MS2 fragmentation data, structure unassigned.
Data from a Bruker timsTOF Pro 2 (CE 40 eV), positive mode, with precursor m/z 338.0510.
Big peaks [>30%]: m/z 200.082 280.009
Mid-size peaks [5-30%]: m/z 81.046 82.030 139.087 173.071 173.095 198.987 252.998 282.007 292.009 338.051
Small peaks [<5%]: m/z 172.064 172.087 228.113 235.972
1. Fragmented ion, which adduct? [M+H]+
2. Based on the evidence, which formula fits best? C14H16BrN3O2
3. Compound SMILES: CC(CO)N(C)c1cc(Oc2ccccc2Br)ncn1
